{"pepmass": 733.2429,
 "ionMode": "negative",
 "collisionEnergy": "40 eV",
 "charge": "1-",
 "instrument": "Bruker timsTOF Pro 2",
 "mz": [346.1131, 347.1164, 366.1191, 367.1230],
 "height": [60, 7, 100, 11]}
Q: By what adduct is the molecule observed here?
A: [2M-H]-
Q: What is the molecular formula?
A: C16H16F3N5O2
